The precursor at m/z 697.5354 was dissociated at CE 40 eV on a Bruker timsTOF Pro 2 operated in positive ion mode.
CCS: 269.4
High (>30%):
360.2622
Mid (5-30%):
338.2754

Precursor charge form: [2M+Na]+
Formula: C19H35N3O2
Assign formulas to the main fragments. 360.2622 C19H35N3NaO2+
